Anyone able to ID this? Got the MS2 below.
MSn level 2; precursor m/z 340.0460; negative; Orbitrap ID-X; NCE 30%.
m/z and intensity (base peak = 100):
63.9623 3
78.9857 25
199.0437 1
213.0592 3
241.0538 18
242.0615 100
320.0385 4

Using [M-H]-, the arithmetic 340.0460 + 1.0073 gives 341.0533 Da for M.
Mass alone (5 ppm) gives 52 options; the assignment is C15H13F2NO4S, error -0.2 ppm, RDBE 9.
Formulas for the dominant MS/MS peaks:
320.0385 C15H11FNO4S-, loss of hydrogen fluoride (FH)
242.0615 C14H9FNO2-, loss of CH3FO2S
241.0538 C14H8FNO2-, loss of CH4FO2S
213.0592 C13H8FNO-, loss of C2H4FO3S
78.9857 CH3O2S-, loss of C14H9F2NO2
63.9623 O2S-, loss of C15H12F2NO2
Q: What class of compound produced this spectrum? Benzene and substituted derivatives / Diphenylethers
Spectrum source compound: c1(Oc2ccc(F)cc2F)cc(C(C)=O)ccc1NS(C)(=O)=O, C15H13F2NO4S.
